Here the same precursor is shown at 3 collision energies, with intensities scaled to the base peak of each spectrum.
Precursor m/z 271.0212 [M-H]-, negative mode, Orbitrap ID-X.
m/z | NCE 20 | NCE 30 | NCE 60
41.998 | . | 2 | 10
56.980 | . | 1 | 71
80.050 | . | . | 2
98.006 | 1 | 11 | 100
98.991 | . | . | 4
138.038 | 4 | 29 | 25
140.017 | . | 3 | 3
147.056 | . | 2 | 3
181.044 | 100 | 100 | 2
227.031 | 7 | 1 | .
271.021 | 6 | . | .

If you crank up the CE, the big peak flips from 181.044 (C8H9N2OS-) to 98.006 (C4H4NS-).
- Exercise: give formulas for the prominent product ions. 181.044 C8H9N2OS-; 98.006 C4H4NS-; 56.980 C2HS-
- Give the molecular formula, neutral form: C10H12N2O3S2
- Tentative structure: Cc1nc(C(=O)NC2(C(=O)O)CCSC2)cs1
